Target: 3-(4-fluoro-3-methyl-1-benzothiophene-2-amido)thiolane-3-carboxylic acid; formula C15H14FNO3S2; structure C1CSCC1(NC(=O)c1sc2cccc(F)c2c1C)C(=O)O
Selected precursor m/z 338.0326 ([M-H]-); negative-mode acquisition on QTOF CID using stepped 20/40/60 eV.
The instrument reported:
# short
119.0307
# medium
338.0332 [C15H13FNO3S2-],164.0107 [C9H5FS-],145.0114 [C9H5S-]
# tall
248.0553 [C13H11FNOS-],165.0180 [C9H6FS-]
Ion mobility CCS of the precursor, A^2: 175.8
